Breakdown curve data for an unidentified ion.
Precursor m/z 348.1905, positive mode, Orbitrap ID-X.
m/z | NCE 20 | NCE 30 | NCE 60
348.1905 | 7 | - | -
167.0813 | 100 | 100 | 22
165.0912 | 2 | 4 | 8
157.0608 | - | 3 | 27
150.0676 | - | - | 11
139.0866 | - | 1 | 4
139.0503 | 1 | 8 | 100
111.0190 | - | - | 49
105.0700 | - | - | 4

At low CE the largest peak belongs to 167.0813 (C8H11N2O2+); by high CE, 139.0503 (C6H7N2O2+) is largest.
1. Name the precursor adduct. [M+H]+
2. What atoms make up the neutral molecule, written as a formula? C18H25N3O4
3. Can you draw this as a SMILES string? CCOc1nn(CC)cc1C(=O)NCCc1ccc(OC)c(OC)c1
